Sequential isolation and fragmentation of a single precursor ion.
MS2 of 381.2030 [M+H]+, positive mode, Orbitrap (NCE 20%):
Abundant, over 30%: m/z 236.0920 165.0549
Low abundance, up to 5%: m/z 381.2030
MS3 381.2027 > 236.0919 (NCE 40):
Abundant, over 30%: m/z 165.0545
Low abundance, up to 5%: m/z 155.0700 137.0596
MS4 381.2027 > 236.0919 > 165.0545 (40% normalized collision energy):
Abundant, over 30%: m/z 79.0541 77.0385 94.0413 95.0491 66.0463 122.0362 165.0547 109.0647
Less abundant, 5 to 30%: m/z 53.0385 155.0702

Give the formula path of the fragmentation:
C19H29N2O6+ -(C7H15NO2)-> C12H14NO4+ -(C3H5NO)-> C9H9O3+
Formula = C19H28N2O6
Smiles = COC(=O)C(CC(C)C)NC(=O)CCNC(=O)c1ccc(OC)c(OC)c1
